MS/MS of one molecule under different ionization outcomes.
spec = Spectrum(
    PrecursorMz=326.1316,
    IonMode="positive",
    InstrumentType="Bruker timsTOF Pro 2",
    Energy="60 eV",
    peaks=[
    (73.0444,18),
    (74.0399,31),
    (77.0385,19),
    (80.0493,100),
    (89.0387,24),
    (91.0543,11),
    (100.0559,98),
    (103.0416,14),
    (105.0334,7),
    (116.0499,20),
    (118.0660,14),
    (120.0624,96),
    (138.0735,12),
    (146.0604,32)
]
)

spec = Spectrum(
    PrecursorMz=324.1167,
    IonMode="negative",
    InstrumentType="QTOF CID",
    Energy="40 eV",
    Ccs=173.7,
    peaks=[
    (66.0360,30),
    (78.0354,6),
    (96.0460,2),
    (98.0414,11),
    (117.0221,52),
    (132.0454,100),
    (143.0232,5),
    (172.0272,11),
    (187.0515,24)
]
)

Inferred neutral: 325.1243 from 326.1316 as [M+H]+; 325.1240 from 324.1167 as [M-H]-
Q: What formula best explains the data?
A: C15H17F2N3O3
Q: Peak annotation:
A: from the [M+H]+ precursor, 146.0604 C9H8NO+; 120.0624 C5H8F2N+; 100.0559 C5H7FN+; 89.0387 C7H5+; 74.0399 C3H5FN+
Q: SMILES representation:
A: COc1cc(CNC(=O)N2CC(F)(F)CC2CO)ccc1C#N
